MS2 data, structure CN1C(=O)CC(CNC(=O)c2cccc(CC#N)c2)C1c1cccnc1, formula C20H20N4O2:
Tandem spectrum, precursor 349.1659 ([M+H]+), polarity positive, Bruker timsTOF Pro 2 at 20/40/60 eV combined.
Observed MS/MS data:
                mass    RelativeIntensity                label
==============================================================
            349.1666                  100          C20H21N4O2+
            177.1025                   24           C10H13N2O+
            146.0597                    8              C9H8NO+
            144.0451                   99              C9H6NO+
            132.0807                    4              C9H10N+
            130.0653                    5               C9H8N+
            120.0801                    2              C8H10N+
            118.0653                   12               C8H8N+
            116.0497                   62               C8H6N+
             89.0389                   16                C7H5+
CCS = 180.9
